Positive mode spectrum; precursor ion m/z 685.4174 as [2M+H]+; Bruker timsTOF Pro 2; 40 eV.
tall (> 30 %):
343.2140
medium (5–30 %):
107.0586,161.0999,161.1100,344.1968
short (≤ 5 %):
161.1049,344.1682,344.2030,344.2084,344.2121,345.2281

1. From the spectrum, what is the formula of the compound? C19H26N4O2
2. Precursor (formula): C38H53N8O4+
3. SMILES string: CN(C(=O)c1cc(C(C)(C)C)on1)C1CCN(c2ccccn2)CC1
